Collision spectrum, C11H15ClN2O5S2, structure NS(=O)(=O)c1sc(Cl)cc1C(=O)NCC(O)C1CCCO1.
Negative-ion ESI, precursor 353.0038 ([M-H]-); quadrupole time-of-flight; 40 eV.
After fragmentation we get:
159.9528/1000
77.9657/268
195.9295/260
80.9806/203
CCS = 173.0
